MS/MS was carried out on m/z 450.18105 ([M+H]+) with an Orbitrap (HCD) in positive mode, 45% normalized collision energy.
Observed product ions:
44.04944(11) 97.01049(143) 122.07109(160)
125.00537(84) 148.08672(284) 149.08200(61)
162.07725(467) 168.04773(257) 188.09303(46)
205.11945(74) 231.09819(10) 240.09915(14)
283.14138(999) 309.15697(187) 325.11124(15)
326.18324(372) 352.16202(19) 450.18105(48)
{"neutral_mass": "449.1746", "precursor_ion": "C21H24N9OS+", "fragments": "326.18324 C15H20N9+; 283.14138 C13H15N8+; 168.04773 C8H10NOS+; 162.07725 C7H8N5+; 148.08672 C8H10N3+", "formula": "C21H23N9OS", "rdbe": "15", "smiles": "O=C(Cc1cccs1)NCCn1ncc2c(N3CCN(c4ncccn4)CC3)ncnc21"}
